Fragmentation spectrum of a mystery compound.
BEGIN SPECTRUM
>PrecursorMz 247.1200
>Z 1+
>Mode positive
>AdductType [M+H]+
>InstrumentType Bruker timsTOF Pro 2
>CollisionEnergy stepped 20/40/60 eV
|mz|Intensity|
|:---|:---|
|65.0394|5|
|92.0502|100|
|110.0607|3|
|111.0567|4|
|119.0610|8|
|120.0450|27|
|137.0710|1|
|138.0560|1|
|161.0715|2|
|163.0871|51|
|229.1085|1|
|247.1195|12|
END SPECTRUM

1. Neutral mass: 246.1117
2. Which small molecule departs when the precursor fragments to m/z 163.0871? C3H4N2O
3. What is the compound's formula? C12H14N4O2
4. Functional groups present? amide; pyridine
5. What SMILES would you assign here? Cc1noc(C(C)NC(=O)c2cccc(C)n2)n1
